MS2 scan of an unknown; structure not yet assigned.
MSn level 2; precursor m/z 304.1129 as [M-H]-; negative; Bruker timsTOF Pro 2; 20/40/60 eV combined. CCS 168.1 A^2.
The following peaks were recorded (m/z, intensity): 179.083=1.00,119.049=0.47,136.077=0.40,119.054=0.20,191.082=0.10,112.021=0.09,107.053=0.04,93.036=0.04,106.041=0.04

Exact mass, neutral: 305.1198. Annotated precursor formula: C15H18N3O2S-. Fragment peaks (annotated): 179.083 C9H11N2O2-; 136.077 C8H10NO-; 119.049 C8H7O-. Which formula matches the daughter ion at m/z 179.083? C9H11N2O2-. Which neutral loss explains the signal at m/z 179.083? C6H7NS. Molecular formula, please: C15H19N3O2S. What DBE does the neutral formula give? 8. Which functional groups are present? phenol, urea, benzene ring, thiazole. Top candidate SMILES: Cc1cnc(CCNC(=O)NCCc2ccc(O)cc2)s1.
